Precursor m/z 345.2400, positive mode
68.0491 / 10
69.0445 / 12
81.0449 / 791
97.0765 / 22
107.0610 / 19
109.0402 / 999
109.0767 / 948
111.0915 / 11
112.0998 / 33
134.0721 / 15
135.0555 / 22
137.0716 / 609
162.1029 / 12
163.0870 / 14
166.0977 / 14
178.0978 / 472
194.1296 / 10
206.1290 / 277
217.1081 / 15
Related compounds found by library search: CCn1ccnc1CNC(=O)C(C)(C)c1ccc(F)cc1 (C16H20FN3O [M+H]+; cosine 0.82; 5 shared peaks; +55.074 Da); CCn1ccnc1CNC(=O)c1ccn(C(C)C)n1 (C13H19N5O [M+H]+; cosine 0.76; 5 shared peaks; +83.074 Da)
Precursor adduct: [M+H]+
Formulas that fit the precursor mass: C18H28N6O (+0.8 ppm), C15H29FN6O2 (-2.6 ppm), C12H30F2N6O3 (-5.9 ppm), C18H33FN2OS (+8.6 ppm); 18 CHNOPSFCl formulas within 10 ppm
Predicted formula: C18H28N6O
Exercise: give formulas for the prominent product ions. 109.0767 C6H9N2+; 109.0402 C5H5N2O+; 81.0449 C4H5N2+
Best-matching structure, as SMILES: CCn1ccnc1CN1CCCN(C(=O)c2cc(C)nn2CC)CC1
Exam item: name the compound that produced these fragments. 1-[(1-ethyl-1H-imidazol-2-yl)methyl]-4-(1-ethyl-3-methyl-1H-pyrazole-5-carbonyl)-1,4-diazepane
Instrument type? Bruker timsTOF Pro 2
CE: 60 eV
Collision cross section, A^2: 183.8
